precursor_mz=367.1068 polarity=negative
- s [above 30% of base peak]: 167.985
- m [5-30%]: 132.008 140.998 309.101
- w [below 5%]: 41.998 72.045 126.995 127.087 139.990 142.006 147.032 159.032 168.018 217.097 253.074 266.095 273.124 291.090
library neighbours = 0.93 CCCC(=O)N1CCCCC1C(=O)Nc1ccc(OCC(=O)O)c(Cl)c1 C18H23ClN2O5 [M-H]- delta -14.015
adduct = [M-H]-
neutral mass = 368.1139
formula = C17H21ClN2O5
precursor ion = C17H20ClN2O5-
fragments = 309.101 C15H18ClN2O3-, 167.985 C7H3ClNO2-, 132.008 C7H2NO2-
smiles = CCC(=O)N1CCCCC1C(=O)Nc1ccc(OCC(=O)O)c(Cl)c1
instrument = Orbitrap ID-X
collision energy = NCE 60
